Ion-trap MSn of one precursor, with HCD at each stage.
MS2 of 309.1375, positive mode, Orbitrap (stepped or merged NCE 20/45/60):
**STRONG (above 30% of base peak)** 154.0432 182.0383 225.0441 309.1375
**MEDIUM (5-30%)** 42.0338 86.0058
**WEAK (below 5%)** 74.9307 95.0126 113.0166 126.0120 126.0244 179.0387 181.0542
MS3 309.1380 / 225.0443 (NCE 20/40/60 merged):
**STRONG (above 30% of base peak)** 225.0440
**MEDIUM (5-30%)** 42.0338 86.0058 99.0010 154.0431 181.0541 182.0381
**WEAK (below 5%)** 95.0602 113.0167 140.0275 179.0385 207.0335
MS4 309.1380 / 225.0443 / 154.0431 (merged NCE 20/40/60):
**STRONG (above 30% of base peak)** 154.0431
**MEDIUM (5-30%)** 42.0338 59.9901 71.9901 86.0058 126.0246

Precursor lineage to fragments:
C14H21N4O2S+, minus C6H12 gives C8H9N4O2S+
ADDUCT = [M+H]+
FORMULA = C14H20N4O2S
SMILES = CCCCCCn1c(=O)c2c(nc3n2CCS3)n(C)c1=O
